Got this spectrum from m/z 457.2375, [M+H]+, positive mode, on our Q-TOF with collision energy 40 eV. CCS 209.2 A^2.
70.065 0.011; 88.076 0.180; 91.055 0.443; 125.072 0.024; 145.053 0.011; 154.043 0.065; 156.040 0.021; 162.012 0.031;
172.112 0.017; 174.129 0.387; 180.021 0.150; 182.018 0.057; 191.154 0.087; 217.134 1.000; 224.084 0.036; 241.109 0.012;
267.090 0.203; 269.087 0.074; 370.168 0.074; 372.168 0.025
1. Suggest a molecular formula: C25H33ClN4O2
2. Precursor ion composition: C25H34ClN4O2+
3. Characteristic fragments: 91.055 = benzyl/tropylium
4. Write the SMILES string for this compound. O=C(NCC(c1ccccc1Cl)N1CCOCC1)NC1CCN(Cc2ccccc2)CC1
